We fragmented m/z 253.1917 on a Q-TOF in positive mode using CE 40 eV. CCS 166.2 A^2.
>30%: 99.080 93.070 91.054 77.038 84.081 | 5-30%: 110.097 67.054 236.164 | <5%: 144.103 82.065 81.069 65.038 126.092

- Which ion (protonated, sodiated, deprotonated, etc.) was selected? [M+H]+
- Neutral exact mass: 252.1838
- Formula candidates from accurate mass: C7H24N8S (-0.2 ppm), C11H25FN2O3 (-2.0 ppm), C14H24N2O2 (+2.6 ppm), C7H21FN8O (+8.7 ppm); 5 CHNOPSFCl formulas within 10 ppm
- Top-ranked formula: C14H24N2O2
- Interpreted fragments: 99.080 C6H11O+, 93.070 C7H9+, 91.054 C7H7+, 84.081 C5H10N+, 77.038 C6H5+
- Propose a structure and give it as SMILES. CC1CC(C)C(C(=O)NC2CC3CCC(C2)N3)O1
